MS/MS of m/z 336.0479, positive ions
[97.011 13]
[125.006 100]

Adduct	[M+H]+
Neutral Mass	335.0398
Candidate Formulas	C7H19ClN5O2PS2 (0.0 ppm), C14H13N3O3S2 (+2.4 ppm), C13H10ClN5O4 (-4.5 ppm), C12H10FN7S2 (-5.0 ppm), C13H16Cl2FN3S (-5.9 ppm); 97 CHNOPSFCl formulas within 10 ppm
Formula	C14H13N3O3S2
Fragments	97.011 C5H5S+
Groups	aniline nitrogen; sulfonamide; benzene ring; thiophene
Name	N-{4-[5-(4-methylthiophen-3-yl)-1,2,4-oxadiazol-3-yl]phenyl}methanesulfonamide
Smiles	c1(-c2cscc2C)nc(-c2ccc(NS(C)(=O)=O)cc2)no1
Instrument	Bruker timsTOF Pro 2
Collision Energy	stepped 20/40/60 eV
